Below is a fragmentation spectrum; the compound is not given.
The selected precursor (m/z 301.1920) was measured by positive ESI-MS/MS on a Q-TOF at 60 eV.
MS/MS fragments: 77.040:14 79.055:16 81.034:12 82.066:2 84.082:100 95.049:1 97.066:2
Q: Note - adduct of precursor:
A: [M+H]+
Q: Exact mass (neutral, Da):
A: 300.1838
Q: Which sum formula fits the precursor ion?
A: C18H25N2O2+
Q: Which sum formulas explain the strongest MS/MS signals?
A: 84.082 C5H10N+, 79.055 C6H7+, 77.040 C6H5+
Q: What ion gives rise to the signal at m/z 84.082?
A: C5H10N+
Q: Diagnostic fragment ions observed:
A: 84.082 = tetrahydropyridinium (piperidine type), 77.040 = phenyl
Q: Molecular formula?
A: C18H24N2O2
Q: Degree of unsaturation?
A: 8
Q: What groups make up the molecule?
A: amide, aniline nitrogen, benzene ring, piperidine
Q: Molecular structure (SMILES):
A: O=C(C1CC2CCC1O2)N1CCCC(Nc2ccccc2)C1
